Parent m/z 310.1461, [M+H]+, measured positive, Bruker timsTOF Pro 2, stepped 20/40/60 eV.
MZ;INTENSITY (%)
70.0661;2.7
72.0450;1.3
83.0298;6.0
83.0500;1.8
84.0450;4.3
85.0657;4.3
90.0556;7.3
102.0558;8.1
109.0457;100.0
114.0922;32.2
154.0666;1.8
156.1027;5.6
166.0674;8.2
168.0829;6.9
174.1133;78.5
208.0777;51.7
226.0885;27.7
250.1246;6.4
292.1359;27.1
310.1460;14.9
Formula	C16H20FNO4
Smiles	O=C(O)CCN(C(=O)Cc1ccccc1F)C1CCOCC1
